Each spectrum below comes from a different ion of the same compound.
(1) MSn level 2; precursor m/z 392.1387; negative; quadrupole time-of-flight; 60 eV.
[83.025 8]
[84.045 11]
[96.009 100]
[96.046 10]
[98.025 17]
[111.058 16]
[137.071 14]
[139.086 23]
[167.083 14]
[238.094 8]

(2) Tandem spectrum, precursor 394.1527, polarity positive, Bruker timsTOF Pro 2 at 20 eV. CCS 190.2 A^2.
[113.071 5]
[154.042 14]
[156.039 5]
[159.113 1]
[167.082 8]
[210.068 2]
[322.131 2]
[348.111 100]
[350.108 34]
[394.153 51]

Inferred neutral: 393.1460 from 392.1387 as [M-H]-, 393.1454 from 394.1527 as [M+H]+
Top-ranked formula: C19H24ClN3O4
Which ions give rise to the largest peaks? from the [M-H]- precursor, 167.083 C8H11N2O2-, 111.058 C5H7N2O-, 98.025 C4H4NO2-, 96.009 C4H2NO2-, 84.045 C4H6NO-
Name: ethyl 3-[2-(3-chlorophenyl)-1-methyl-5-oxopyrrolidine-3-amido]pyrrolidine-1-carboxylate
Resolved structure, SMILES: CCOC(=O)N1CCC(NC(=O)C2CC(=O)N(C)C2c2cccc(Cl)c2)C1
